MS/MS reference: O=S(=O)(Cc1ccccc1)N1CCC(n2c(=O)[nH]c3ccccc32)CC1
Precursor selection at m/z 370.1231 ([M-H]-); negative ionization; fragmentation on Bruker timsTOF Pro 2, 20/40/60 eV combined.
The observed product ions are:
ms2 <- data.frame(mz_array = c(78.974, 131.061, 132.033, 133.041, 159.057, 170.029, 187.088, 216.115, 370.124),
  intensity_array = c(2, 2, 14, 32, 7, 3, 9, 100, 88),
  annotation = c("HNO2S-", "C8H7N2-", "C7H4N2O-", "C7H5N2O-", "C9H7N2O-", "C7H8NO2S-", "C11H11N2O-", "C12H14N3O-", "C19H20N3O3S-"))
Collision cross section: 185.1
